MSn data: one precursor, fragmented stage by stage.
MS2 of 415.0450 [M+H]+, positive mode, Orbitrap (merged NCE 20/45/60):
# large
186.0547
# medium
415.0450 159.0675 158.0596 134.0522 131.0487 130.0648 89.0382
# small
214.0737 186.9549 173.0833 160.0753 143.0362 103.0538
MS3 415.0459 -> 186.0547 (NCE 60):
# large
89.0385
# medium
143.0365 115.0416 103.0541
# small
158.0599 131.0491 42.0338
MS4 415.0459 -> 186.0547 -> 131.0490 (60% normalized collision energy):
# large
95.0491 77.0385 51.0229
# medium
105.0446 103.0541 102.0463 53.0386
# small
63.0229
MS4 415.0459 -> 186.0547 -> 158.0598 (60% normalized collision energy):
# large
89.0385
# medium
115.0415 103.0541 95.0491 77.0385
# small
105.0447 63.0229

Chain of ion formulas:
C20H17BrFN2O2+ -(C9H9BrFN)-> C11H8NO2+ -(C2HNO)-> C9H7O+
C20H17BrFN2O2+ -(C9H9BrFN)-> C11H8NO2+ -(CO)-> C10H8NO+
FORMULA	C20H16BrFN2O2
SMILES	Cn1cc(C(=O)NC2CC2c2ccc(Br)c(F)c2)c2ccccc2c1=O
